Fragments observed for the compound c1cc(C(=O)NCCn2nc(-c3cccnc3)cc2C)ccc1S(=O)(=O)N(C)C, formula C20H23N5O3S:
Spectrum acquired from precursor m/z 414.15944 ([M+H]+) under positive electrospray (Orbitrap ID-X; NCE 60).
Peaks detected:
147.06746 48
148.07530 100 C9H10NO+
160.08656 28 C9H10N3+
185.09471 10
212.03740 37 C9H10NO3S+
255.07987 47 C11H15N2O3S+
262.09824 9
305.14002 10 C18H17N4O+
